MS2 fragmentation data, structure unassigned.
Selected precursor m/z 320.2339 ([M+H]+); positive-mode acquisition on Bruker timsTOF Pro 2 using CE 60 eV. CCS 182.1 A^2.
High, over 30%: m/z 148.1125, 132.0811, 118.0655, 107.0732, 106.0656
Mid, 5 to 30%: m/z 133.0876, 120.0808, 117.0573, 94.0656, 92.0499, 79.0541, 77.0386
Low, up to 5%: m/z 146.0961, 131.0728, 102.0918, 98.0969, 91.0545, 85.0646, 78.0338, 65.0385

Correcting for [M+H]+, the parent compound comes out at 320.2339 - 1.0073 = 319.2266 Da.
Against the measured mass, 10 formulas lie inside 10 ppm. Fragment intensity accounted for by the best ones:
C11H29N9S -0.1 ppm, 23%
C18H29N3O2 +2.0 ppm, 95%
C11H26FN9O +6.9 ppm, 25%
C13H27F2N7 -9.3 ppm, 25%
C16H28F3N3 +9.7 ppm, 23%
Assigned: C18H29N3O2; ppm error +2.0; rings + double bonds 6.
With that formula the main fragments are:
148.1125 C10H14N+, loss of C8H16N2O2
133.0876 C9H11N+, loss of C9H19N2O2
132.0811 C9H10N+, loss of C9H20N2O2
107.0732 C7H9N+, loss of C11H21N2O2
106.0656 C7H8N+, loss of C11H22N2O2
Fragment-to-structure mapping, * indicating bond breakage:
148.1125 *C(c1ncccc1C)C(C)C
107.0732 *C(*)c1ncccc1C
106.0656 *C(*)c1ncccc1C
Name: 2-{[2-methyl-1-(3-methylpyridin-2-yl)propyl]amino}-N-[(oxolan-2-yl)methyl]propanamide; Formula: C18H29N3O2; SMILES: N(CC1CCCO1)C(=O)C(C)NC(c1ncccc1C)C(C)C
